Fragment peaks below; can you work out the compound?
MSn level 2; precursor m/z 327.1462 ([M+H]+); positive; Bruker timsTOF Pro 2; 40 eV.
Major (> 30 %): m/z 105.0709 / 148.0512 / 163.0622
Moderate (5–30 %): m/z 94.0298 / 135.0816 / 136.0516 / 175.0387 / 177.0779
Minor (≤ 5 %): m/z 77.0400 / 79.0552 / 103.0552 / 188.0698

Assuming [M+H]+, subtracting the adduct gives 327.1462 - 1.0073 = 326.1389 Da for the neutral.
At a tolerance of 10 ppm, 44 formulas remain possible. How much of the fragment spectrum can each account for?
C14H19FN4O4 -0.3 ppm, 100%
C10H18N10OS +1.1 ppm, 100%
C17H18N4O3 +3.2 ppm, 100%
Equal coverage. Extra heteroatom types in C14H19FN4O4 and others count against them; C17H18N4O3 stands (+3.2 ppm, RDBE 11).
Which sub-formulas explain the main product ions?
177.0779 C8H9N4O+, loss of C9H10O2
163.0622 C7H7N4O+, loss of C10H12O2
148.0512 C7H6N3O+, loss of C10H13NO2
136.0516 C6H6N3O+, loss of C11H13NO2
135.0816 C9H11O+, loss of C8H8N4O2
105.0709 C8H9+, loss of C9H10N4O3
103.0552 C8H7+, loss of C9H12N4O3
79.0552 C6H7+, loss of C11H12N4O3
77.0400 C6H5+, loss of C11H14N4O3; phenyl
These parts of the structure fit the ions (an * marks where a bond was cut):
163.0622 *NCc1nc(-c2ccco2)n[nH]1
148.0512 *Cc1nc(-c2ccco2)n[nH]1
136.0516 *c1nc(-c2ccco2)n[nH]1
135.0816 *COc1c(C)cccc1C
Assigned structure Cc1cccc(C)c1OCC(=O)NCc1nc(-c2ccco2)n[nH]1; molecular formula C17H18N4O3.
